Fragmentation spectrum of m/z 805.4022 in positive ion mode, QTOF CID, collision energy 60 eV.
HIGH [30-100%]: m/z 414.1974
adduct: [2M+Na]+
formula: C21H27F2N3O2
